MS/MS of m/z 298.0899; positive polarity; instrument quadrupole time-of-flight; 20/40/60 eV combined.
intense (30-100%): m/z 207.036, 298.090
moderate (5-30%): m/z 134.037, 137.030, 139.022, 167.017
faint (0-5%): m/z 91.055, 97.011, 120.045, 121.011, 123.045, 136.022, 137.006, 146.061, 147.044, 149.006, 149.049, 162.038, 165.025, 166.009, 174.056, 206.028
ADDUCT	[M+H]+
CANDIDATE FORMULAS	C17H15NO2S (+0.9 ppm), C11H17F2NO4S (-6.8 ppm), C9H12ClN9O (-9.1 ppm); 42 CHNOPSFCl formulas within 10 ppm
FORMULA	C17H15NO2S
DIAGNOSTIC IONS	91.055 = benzyl/tropylium
GROUPS	phenol; benzene ring; thiazole
SMILES	Oc1ccc(-c2csc(CCc3ccccc3)n2)c(O)c1
